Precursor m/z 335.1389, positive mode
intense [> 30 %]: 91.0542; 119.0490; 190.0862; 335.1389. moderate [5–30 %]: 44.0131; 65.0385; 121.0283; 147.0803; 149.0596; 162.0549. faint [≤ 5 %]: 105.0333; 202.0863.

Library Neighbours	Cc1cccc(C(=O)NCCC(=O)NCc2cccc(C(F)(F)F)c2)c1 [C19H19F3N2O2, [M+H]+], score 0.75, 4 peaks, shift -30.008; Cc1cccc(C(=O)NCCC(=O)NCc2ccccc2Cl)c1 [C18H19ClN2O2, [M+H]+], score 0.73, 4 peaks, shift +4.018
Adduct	[M+H]+
Formula	C20H18N2O3
Fragments	119.0490 C8H7O+, 105.0333 C7H5O+, 91.0542 C7H7+, 65.0385 C5H5+
Rdbe	13
Groups	ketone, benzene ring, pyrimidine
Smiles	CCOc1ccc(-c2cc(=O)n(CC(=O)c3ccccc3)cn2)cc1
Instrument	Orbitrap ID-X, MSn scans merged into one pseudo-MS2
Collision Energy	NCE 20/40/45/60 merged
